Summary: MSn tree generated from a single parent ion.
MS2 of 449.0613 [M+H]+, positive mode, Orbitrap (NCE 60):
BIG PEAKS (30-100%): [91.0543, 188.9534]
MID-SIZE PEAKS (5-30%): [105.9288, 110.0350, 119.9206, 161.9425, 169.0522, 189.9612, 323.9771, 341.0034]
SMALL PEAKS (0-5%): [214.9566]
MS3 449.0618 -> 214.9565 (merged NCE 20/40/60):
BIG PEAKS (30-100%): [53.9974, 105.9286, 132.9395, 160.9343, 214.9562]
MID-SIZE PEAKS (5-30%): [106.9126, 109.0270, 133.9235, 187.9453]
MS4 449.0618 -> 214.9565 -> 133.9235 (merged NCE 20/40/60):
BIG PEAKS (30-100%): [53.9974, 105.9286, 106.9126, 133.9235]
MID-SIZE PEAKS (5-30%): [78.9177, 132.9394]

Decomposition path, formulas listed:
C22H18BrN4O2+ -(C17H14O)-> C5H4BrN4O+
Q: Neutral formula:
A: C22H17BrN4O2
Q: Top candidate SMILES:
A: O=c1[nH]ncc(NN=Cc2c(OCc3ccccc3)ccc3ccccc23)c1Br
